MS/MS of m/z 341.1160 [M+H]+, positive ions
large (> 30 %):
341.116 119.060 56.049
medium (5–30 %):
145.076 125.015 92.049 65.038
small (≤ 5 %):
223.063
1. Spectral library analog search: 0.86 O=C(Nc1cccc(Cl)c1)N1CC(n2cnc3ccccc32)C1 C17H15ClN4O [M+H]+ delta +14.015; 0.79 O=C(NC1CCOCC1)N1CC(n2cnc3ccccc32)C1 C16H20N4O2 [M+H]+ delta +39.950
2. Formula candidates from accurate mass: C18H17ClN4O (-1.1 ppm), C10H20F4N2O4S (+2.2 ppm), C21H15F3O (+3.6 ppm); 39 CHNOPSFCl formulas within 5 ppm
3. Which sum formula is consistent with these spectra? C18H17ClN4O
4. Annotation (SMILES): O=C(NCc1ccc(Cl)cc1)N1CC(n2cnc3ccccc32)C1
5. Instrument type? Orbitrap ID-X, MSn scans merged into one pseudo-MS2
6. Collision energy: merged NCE 20/30/40/60
